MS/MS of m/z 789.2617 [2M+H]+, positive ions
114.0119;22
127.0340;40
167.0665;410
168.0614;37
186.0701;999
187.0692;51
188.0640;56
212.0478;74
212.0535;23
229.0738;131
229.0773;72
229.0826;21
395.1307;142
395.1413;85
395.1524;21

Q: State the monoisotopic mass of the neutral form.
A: 394.1275
Q: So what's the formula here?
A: C18H20F2N4O2S
Q: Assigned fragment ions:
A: 186.0701 C7H12N3OS+, 168.0614 C9H8F2N+, 167.0665 C10H9F2+
Q: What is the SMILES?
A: O=C(Nc1nnc(C2CCOCC2)s1)NC1(c2ccc(F)cc2F)CCC1
Q: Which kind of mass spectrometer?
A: Bruker timsTOF Pro 2
Q: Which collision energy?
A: 60 eV
Q: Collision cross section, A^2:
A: 284.3
